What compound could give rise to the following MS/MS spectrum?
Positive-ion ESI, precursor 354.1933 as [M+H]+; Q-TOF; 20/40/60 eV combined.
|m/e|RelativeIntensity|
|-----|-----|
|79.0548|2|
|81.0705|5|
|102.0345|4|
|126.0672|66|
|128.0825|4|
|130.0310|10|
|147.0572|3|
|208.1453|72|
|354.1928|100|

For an [M+H]+ ion, the uncharged species has mass 354.1933 - 1.0073 = 353.1860 Da.
Accurate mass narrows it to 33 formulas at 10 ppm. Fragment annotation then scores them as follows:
C16H24FN5O3 -0.8 ppm, 100%
C17H28N3O3P -2.3 ppm, 100%
C19H23N5O2 +2.4 ppm, 100%
C14H24ClN9 +4.8 ppm, 100%
C16H27N5O2S -7.1 ppm, 100%
Coverage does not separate C19H23N5O2 from C14H24ClN9; the formula is C19H23N5O2 (+2.4 ppm, RDBE 11).
Main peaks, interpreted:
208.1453 C11H18N3O+, loss of C8H6N2O
130.0310 C8H4NO+, loss of C11H20N4O
128.0825 C5H10N3O+, loss of C14H14N2O
126.0672 C5H8N3O+, loss of C14H16N2O
102.0345 C7H4N+, loss of C12H20N4O2
81.0705 C6H9+, loss of C13H15N5O2
These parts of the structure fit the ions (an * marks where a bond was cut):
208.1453 *C1CCCCC1Cc1nn(C)c(=O)n1C
130.0310 *C(=O)c1cccc(C#N)c1
128.0825 *Cc1nn(C)c(=O)n1C
126.0672 *Cc1nn(C)c(=O)n1C
Taken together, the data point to Cn1nc(CC2CCCCC2NC(=O)c2cccc(C#N)c2)n(C)c1=O (C19H23N5O2).
